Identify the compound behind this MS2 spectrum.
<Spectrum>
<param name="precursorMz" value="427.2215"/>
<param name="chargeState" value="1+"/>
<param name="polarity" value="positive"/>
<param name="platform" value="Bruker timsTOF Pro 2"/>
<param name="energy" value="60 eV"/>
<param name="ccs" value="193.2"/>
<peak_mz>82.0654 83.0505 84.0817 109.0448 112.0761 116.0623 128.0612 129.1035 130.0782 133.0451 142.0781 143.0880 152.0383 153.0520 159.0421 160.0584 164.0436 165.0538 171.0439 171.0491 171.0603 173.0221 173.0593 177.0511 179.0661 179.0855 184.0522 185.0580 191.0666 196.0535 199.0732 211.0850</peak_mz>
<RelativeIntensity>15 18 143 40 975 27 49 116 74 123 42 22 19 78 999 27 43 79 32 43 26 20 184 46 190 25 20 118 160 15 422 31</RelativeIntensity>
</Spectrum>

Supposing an [M+H]+ ion, M works out to 427.2215 - 1.0073 = 426.2142 Da.
Elemental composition C22H29F3N2O3 (+2.8 ppm, RDBE 8), picked from 109 formulas within 10 ppm.
Which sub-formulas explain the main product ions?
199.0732 C11H10F3+, loss of C11H20N2O3
191.0666 C12H9F2+, loss of C10H21FN2O3
179.0661 C11H9F2+, loss of C11H21FN2O3
159.0421 C8H6F3+, loss of C14H24N2O3
112.0761 C6H10NO+, loss of C16H20F3NO2
Confirmed: CC(C)C(=O)N1CCC(C(=O)NC2(c3cccc(C(F)(F)F)c3)CCOCC2)CC1 (C22H29F3N2O3).
